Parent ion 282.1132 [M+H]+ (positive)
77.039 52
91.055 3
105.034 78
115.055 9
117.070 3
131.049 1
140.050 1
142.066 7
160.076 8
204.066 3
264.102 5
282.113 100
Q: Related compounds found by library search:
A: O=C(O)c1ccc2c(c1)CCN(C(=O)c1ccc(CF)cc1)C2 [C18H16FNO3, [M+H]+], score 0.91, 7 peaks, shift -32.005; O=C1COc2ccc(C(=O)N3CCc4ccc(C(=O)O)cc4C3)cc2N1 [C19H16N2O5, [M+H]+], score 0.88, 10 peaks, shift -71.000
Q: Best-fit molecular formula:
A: C17H15NO3
Q: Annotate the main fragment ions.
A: 264.102 C17H14NO2+; 160.076 C10H10NO+; 142.066 C10H8N+; 117.070 C9H9+; 115.055 C9H7+; 105.034 C7H5O+; 91.055 C7H7+; 77.039 C6H5+
Q: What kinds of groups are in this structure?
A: carboxylic acid; amide; benzene ring
Q: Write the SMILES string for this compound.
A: O=C(O)c1ccc2c(c1)CN(C(=O)c1ccccc1)CC2
Q: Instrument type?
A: Bruker timsTOF Pro 2
Q: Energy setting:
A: stepped 20/40/60 eV
Q: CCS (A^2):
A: 168.4
